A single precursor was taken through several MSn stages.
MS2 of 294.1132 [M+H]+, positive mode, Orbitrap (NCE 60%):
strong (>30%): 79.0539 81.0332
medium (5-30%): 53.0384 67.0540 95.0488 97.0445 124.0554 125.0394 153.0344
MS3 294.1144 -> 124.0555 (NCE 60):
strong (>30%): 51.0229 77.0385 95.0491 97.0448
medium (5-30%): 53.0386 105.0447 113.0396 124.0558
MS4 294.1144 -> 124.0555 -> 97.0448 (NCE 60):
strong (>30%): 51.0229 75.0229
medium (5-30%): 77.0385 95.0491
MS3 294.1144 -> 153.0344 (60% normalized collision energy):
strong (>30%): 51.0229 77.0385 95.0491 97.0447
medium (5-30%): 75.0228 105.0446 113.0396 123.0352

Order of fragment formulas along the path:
C15H17FNO4+ -(C8H10O4)-> C7H7FN+ -(CHN)-> C6H6F+
C15H17FNO4+ -(C7H11NO2)-> C8H6FO2+
{"formula": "C15H16FNO4", "smiles": "O=C(O)C(NC(=O)C1CC2CCC1O2)c1ccccc1F"}
